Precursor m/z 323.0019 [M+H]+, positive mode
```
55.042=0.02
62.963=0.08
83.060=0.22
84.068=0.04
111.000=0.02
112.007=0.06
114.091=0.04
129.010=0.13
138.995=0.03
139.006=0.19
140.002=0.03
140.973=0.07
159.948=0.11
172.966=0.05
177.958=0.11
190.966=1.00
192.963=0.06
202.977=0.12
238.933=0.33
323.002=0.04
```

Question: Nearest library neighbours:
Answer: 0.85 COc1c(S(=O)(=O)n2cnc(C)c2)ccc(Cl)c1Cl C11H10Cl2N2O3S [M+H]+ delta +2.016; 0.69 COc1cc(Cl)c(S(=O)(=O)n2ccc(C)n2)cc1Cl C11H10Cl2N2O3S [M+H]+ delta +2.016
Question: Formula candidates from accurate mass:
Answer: C11H12Cl2N2O3S (+0.2 ppm), C9H14Cl2FO5P (+2.0 ppm), C12H5Cl2FN6 (+2.9 ppm), C9H7F5O5S (+3.7 ppm); 49 CHNOPSFCl formulas within 5 ppm
Question: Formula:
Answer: C11H12Cl2N2O3S
Question: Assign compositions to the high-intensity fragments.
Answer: 238.933 C7H5Cl2O3S+; 159.948 C6H2Cl2O+; 138.995 C7H4ClO+; 84.068 C4H8N2+; 83.060 C4H7N2+
Question: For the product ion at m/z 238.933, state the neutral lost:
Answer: C4H8N2
Question: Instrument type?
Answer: Orbitrap ID-X
Question: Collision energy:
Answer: 45% (normalized)
